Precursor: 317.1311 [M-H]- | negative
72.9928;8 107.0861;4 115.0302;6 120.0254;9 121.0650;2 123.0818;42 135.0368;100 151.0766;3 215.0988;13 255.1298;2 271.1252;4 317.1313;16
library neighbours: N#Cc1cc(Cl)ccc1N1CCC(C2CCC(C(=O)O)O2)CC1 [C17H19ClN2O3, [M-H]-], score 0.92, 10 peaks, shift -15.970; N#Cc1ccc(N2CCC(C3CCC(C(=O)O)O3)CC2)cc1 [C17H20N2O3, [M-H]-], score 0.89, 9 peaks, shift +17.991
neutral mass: 318.1380
candidate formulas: C17H19FN2O3 (+1.3 ppm), C12H22N4O4S (+6.9 ppm), C14H23FN2O3S (-9.3 ppm); 45 CHNOPSFCl formulas within 10 ppm
formula: C17H19FN2O3
precursor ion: C17H18FN2O3-
fragments: 271.1252 C16H16FN2O-, 215.0988 C13H12FN2-, 135.0368 C7H4FN2-, 123.0818 C8H11O-, 120.0254 C7H3FN-, 115.0302 C7H3N2-, 107.0861 C8H11-, 72.9928 C2HO3-
neutral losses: CH2O2 (formic acid (or H2O + CO)) to 271.1252
smiles: N#Cc1c(F)cccc1N1CCC(C2CCC(C(=O)O)O2)CC1
instrument: Bruker timsTOF Pro 2
collision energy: 40 eV
ccs: 176.4
